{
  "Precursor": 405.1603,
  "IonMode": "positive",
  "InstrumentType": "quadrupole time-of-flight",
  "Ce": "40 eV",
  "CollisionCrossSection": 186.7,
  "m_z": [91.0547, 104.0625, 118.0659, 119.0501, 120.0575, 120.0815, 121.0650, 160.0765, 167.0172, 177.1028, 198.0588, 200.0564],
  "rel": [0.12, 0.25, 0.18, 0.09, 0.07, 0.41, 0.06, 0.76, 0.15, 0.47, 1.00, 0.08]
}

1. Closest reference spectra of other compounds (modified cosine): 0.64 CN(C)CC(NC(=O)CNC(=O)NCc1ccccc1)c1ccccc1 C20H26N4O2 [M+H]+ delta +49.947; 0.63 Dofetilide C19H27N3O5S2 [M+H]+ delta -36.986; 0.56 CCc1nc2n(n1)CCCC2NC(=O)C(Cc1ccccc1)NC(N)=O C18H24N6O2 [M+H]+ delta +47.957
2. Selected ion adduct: [M+H]+
3. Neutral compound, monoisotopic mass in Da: 404.1518
4. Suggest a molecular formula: C19H24N4O4S
5. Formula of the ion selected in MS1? C19H25N4O4S+
6. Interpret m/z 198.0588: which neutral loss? C10H13N3O2
7. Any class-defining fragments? 91.0547 = benzyl/tropylium
8. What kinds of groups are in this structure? amide, sulfonamide, urea, benzene ring
9. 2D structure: CNS(=O)(=O)Cc1ccc(CNC(=O)CNC(=O)NCc2ccccc2)cc1
